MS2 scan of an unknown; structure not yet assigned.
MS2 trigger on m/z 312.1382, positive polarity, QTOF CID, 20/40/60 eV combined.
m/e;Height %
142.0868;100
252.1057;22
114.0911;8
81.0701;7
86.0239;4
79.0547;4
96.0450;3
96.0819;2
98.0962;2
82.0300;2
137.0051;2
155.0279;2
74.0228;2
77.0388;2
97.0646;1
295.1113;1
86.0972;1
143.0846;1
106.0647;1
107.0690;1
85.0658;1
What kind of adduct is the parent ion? [M+H]+
How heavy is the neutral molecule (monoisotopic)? 311.1304
What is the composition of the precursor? C14H22N3O3S+
Note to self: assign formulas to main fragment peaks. 252.1057 C13H18NO2S+; 142.0868 C7H12NO2+; 114.0911 C6H12NO+; 96.0450 C5H6NO+; 86.0239 C3H4NO2+; 81.0701 C6H9+; 79.0547 C6H7+
What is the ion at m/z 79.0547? C6H7+
Going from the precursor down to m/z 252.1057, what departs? CH4N2O
Anyone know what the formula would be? C14H21N3O3S
Degrees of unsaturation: 6
What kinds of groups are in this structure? amide, alcohol, urea, pyrrolidine, thiophene
SMILES: CCC1CN(C(=O)CC(NC(N)=O)c2cccs2)CC1O
